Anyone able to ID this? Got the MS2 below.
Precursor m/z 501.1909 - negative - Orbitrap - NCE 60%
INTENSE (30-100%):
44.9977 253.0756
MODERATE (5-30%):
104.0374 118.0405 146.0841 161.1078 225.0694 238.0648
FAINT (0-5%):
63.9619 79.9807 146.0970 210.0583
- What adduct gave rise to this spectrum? [M+HCOO]-
- Neutral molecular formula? C22H28N6O3S
- Output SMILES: O=S(=O)(c1ccc2c(c1)nnn2C(C)CC)N1CCC(C(=O)NCc2cccnc2)CC1
- Compound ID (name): 1-{[1-(BUTAN-2-YL)-1H-1,2,3-BENZOTRIAZOL-5-YL]SULFONYL}-N-[(PYRIDIN-3-YL)METHYL]PIPERIDINE-4-CARBOXAMIDE
